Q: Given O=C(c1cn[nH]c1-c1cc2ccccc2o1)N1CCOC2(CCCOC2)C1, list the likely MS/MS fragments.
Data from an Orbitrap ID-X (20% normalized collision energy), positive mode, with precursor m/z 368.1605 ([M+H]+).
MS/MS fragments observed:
mass=97.0647 intensity=77, mass=140.1070 intensity=10, mass=158.1175 intensity=53, mass=202.1075 intensity=2, mass=211.0504 intensity=100, mass=284.1034 intensity=9, mass=368.1602 intensity=33
